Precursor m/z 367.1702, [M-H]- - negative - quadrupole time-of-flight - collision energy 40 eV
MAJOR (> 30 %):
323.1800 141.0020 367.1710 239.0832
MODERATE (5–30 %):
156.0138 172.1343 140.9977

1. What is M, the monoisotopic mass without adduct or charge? 368.1770
2. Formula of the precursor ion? C18H27N2O4S-
3. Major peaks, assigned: 323.1800 C17H27N2O2S-, 172.1343 C9H18NO2-, 156.0138 C6H6NO2S-, 141.0020 C6H5O2S-
4. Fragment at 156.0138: C6H6NO2S-
5. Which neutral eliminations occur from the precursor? CO2 (carbon dioxide) to 323.1800
6. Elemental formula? C18H28N2O4S
7. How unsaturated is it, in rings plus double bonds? 6
8. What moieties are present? carboxylic acid; tertiary amine; sulfonamide; benzene ring
9. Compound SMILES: CC(C)(CCN1CCCN(S(=O)(=O)c2ccccc2)CC1)CC(=O)O
